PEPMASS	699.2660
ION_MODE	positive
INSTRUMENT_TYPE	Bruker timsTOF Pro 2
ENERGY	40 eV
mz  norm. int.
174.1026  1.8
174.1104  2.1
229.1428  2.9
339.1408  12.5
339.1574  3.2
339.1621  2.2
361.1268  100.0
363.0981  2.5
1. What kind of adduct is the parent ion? [2M+Na]+
2. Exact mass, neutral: 338.1379
3. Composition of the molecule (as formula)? C18H18N4O3
4. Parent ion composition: C36H36N8NaO6+
5. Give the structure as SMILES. CC(C)C(NC(=O)c1ccc2c(c1)OCO2)c1nnc2ccccn12
